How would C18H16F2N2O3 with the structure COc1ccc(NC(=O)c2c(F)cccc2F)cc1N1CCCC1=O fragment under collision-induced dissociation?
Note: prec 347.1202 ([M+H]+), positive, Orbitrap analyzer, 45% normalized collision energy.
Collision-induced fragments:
#peak_mz	Intensity (%)	assignment
69.0333	20	C4H5O+
141.0145	100	C7H3F2O+
173.0711	7	C10H9N2O+
175.0628	20	C10H9NO2+
188.0942	7	C11H12N2O+
190.0861	25	C11H12NO2+
191.0814	42	C10H11N2O2+
206.1050	10	C11H14N2O2+
277.0786	26	C14H11F2N2O2+
314.0862	8	C17H12F2N2O2+
329.1098	62	C18H15F2N2O2+
332.0968	12	C17H14F2N2O3+
